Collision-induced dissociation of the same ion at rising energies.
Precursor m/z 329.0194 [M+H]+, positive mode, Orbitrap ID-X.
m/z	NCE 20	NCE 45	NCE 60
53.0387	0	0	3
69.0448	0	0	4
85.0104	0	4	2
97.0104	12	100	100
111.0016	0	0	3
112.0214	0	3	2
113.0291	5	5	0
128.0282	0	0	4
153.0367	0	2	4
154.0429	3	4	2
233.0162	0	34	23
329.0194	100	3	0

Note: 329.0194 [C11H13N4O2S3+] is the top peak at low CE, replaced by 97.0104 [C5H5S+] once the energy is high.
Top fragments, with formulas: 233.0162 C6H9N4O2S2+; 97.0104 C5H5S+. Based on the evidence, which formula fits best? C11H12N4O2S3. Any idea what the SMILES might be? Cc1nn2c(S(=O)(=O)NCc3cccs3)c(C)nc2s1. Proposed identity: 2,6-DIMETHYL-N-[(THIOPHEN-2-YL)METHYL]IMIDAZO[2,1-B][1,3,4]THIADIAZOLE-5-SULFONAMIDE.
